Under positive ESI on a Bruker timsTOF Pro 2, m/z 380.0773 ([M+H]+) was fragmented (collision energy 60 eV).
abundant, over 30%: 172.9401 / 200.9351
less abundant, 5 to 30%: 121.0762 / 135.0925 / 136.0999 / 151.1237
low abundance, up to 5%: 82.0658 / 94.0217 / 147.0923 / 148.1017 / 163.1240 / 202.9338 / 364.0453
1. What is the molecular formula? C17H19BrFN3O
2. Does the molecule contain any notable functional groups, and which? amide; benzene ring; imidazole; aryl fluoride; aryl bromide
3. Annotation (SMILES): c1cc(Br)cc(C(=O)N2CCc3c(nc(C(C)C)n3C)C2)c1F
